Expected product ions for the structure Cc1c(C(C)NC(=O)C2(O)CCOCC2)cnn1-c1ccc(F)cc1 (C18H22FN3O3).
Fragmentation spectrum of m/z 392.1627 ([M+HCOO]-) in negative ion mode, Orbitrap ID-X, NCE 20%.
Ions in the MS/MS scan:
dominant, over 30%: 346.157 | intermediate, 5 to 30%: 44.998, 144.066
